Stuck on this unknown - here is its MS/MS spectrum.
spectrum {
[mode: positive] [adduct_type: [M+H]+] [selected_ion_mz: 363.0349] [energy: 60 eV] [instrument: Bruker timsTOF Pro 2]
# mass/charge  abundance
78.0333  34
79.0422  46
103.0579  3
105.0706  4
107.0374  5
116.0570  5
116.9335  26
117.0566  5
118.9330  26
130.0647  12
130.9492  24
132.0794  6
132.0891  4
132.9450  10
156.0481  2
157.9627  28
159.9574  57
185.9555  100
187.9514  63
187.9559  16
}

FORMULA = C16H15BrN2O3
SMILES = Brc1cc(C(=O)N2Cc3ccccc3CC2C(=O)O)n(C)c1
